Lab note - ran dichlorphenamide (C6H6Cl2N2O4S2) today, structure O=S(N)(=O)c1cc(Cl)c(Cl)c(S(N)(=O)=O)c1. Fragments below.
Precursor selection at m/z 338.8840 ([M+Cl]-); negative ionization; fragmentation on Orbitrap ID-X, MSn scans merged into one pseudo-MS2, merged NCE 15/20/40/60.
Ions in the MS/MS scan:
77.9652:51[NO2S-] 123.9956:2 155.0014:3 159.9723:4 174.9831:5 187.9573:9[C6H3ClNO2S-] 202.9682:2 223.9338:9[C6H4Cl2NO2S-] 238.9446:10 266.9295:8[C6H4ClN2O4S2-] 302.9059:100[C6H5Cl2N2O4S2-] 338.8828:3
